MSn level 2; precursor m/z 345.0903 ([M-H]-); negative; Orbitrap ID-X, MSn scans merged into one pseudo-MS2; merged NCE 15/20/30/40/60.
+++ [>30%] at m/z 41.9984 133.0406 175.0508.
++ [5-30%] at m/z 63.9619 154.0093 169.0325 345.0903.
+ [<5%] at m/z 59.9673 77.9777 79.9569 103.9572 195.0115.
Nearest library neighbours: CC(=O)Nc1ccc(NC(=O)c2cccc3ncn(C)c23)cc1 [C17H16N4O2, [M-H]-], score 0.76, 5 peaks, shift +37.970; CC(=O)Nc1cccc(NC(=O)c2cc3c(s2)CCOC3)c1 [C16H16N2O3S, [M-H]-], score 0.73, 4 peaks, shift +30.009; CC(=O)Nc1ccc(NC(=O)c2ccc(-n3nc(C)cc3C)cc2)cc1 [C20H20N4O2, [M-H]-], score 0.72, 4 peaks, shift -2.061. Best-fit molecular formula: C17H18N2O4S. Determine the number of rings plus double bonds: 10. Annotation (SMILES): CC(=O)Nc1cccc(NC(=O)CS(=O)(=O)Cc2ccccc2)c1.
